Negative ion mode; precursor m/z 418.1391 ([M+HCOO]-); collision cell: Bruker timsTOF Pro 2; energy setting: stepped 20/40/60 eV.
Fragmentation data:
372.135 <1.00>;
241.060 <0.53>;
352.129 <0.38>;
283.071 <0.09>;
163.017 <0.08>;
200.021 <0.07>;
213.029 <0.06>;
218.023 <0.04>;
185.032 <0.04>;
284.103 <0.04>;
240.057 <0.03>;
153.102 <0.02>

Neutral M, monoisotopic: 373.1413. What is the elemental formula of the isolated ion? C18H20F4N3O4-. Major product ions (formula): 372.135 C17H18F4N3O2-; 218.023 C9H4F4NO-; 163.017 C7H3F4-. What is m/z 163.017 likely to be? C7H3F4-. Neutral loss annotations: CH2O2 (formic acid from the adduct) to 372.135. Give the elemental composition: C17H19F4N3O2. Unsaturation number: 8. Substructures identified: amide, aniline nitrogen, benzene ring, piperazine, trifluoromethyl, aryl fluoride. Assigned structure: O=C(CNc1cc(C(F)(F)F)ccc1F)N1CCN(C(=O)C2CC2)CC1. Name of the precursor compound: 1-(4-cyclopropanecarbonylpiperazin-1-yl)-2-{[2-fluoro-5-(trifluoromethyl)phenyl]amino}ethan-1-one.
